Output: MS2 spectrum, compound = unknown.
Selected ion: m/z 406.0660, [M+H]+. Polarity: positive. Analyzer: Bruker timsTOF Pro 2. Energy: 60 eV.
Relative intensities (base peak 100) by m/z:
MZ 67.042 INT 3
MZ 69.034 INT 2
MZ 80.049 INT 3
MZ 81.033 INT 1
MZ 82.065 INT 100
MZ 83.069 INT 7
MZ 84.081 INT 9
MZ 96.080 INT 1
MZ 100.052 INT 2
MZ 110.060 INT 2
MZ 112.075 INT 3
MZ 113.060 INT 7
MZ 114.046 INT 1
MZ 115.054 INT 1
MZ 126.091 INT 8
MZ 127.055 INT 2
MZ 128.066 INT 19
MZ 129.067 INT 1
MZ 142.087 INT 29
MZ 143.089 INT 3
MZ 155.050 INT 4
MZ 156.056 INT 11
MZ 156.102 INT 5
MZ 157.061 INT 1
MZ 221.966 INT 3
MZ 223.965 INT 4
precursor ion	C19H21BrNO4+
fragments	156.102 C8H14NO2+, 156.056 C11H8O+, 155.050 C11H7O+, 142.087 C7H12NO2+, 126.091 C7H12NO+, 113.060 C6H9O2+, 84.081 C5H10N+, 82.065 C5H8N+
diagnostic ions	84.081 = tetrahydropyridinium (piperidine type)
formula	C19H20BrNO4
rdbe	10
groups	ester, amide, methoxy, benzene ring, piperidine, aryl bromide
smiles	COC(=O)C1CCN(C(=O)COc2ccc3ccccc3c2Br)CC1
